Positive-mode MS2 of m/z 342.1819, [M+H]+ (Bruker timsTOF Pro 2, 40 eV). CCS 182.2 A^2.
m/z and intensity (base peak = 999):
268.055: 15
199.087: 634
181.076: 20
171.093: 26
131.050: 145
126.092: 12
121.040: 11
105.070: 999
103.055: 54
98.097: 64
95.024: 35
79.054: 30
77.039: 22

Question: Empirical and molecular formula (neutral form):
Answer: C19H23N3O3
Question: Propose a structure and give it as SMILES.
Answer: CC1CCC(C(=O)O)CN1C(=O)c1ccn(CCc2ccccc2)n1
